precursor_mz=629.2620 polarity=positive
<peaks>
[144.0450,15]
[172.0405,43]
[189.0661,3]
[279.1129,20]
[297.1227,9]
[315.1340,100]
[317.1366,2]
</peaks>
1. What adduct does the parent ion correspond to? [2M+H]+
2. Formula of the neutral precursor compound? C17H18N2O4
3. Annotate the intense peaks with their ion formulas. 315.1340 C17H19N2O4+, 279.1129 C17H15N2O2+, 172.0405 C10H6NO2+
4. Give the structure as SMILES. C1(NC(=O)c2cc3ccccc3c(=O)[nH]2)CCCC(C(=O)O)C1
5. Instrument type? Bruker timsTOF Pro 2
6. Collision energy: stepped 20/40/60 eV
7. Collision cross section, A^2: 262.7
